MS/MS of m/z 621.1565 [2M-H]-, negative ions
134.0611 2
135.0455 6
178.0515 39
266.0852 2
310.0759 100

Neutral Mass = 311.0827
Formula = C14H17NO5S
Fragments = 310.0759 C14H16NO5S-; 178.0515 C9H8NO3-; 135.0455 C8H7O2-
Smiles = O=C(Cc1cccc(C(=O)O)c1)NC1CCCS(=O)(=O)C1
Instrument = Bruker timsTOF Pro 2
Collision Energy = 40 eV
Ccs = 244.3
